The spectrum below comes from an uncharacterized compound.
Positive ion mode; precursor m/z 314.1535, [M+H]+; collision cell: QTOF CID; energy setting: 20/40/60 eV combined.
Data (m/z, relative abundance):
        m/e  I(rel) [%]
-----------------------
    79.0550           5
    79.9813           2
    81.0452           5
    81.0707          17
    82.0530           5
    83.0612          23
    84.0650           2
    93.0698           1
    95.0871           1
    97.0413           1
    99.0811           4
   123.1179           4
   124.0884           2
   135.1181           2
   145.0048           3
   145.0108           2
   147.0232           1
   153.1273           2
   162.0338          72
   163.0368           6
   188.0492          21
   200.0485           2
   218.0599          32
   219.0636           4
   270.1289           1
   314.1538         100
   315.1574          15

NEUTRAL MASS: 313.1460
PRECURSOR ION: C14H24N3O3S+
FRAGMENTS: 218.0599 C7H12N3O3S+, 83.0612 C4H7N2+, 82.0530 C4H6N2+, 81.0707 C6H9+, 79.0550 C6H7+
FORMULA: C14H23N3O3S
RDBE: 5
GROUPS: sulfonamide; pyrazole
SMILES: Cn1nccc1S(=O)(=O)NC1CCOC2(CCCCC2)C1
NAME: 1-methyl-N-{1-oxaspiro[5.5]undecan-4-yl}-1H-pyrazole-5-sulfonamide
